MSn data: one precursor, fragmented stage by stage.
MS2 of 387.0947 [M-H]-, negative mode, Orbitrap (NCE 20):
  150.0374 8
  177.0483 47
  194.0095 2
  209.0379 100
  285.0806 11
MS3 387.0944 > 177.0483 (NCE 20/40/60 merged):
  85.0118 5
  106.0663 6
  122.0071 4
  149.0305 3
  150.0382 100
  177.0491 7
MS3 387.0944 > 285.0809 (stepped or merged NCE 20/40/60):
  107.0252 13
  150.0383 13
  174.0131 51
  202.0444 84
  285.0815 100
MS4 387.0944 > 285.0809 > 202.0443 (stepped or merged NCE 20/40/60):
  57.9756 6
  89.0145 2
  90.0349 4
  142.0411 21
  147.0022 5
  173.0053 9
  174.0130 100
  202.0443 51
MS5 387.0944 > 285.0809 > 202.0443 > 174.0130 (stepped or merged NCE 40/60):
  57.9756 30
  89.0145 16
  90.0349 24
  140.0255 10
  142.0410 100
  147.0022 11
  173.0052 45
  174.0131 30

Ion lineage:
C18H19N4O2S2- -(C9H10N2O2S)-> C9H9N2S-
formula: C18H20N4O2S2
smiles: CCC(Sc1nc(=O)cc(C)[nH]1)C(=O)Nc1sc2c(c1C#N)CCCC2
